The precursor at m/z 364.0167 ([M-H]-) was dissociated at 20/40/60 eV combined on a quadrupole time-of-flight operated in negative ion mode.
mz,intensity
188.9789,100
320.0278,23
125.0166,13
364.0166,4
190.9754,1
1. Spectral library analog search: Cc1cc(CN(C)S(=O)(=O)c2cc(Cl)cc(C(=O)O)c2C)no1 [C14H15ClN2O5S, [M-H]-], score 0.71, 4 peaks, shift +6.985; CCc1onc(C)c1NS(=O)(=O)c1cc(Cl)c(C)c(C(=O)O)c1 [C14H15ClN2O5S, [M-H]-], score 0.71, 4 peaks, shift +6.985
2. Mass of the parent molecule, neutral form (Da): 365.0237
3. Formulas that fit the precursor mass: C15H12ClN3O4S (+0.7 ppm), C8H18Cl2N5O3PS (-1.4 ppm), C9H13ClN7O3PS (+3.6 ppm), C15H6F3N3O5 (-5.4 ppm), C11H7F4N5O3S (+9.3 ppm); 147 CHNOPSFCl formulas within 10 ppm
4. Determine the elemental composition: C15H12ClN3O4S
5. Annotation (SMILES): Cc1ccc(Cl)cc1S(=O)(=O)Nc1ccc2[nH]nc(C(=O)O)c2c1
6. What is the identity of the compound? 5-(5-chloro-2-methylbenzenesulfonamido)-1H-indazole-3-carboxylic acid
